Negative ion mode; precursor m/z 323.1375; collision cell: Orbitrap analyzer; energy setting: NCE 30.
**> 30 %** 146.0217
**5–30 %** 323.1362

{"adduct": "[M-H]-", "neutral_mass": "324.1449", "formula": "C17H19F3N2O", "fragments": "146.0217 C6H3F3N-", "rdbe": "8", "smiles": "O=C(Nc1ccc(F)c(F)c1F)NC12CC3CC(CC(C3)C1)C2"}
